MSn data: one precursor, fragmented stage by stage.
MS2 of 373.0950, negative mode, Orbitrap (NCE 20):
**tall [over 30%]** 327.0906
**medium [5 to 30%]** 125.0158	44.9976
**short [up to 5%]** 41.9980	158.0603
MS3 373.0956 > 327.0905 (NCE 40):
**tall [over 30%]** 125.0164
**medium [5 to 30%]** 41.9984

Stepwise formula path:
C19H18ClN2O4- -(CH2O2)-> C18H16ClN2O2-
{"adduct": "[M+HCOO]-", "formula": "C18H17ClN2O2", "smiles": "c1cc(Cl)ccc1CC(=O)NC1CC(=O)N(c2ccccc2)C1"}
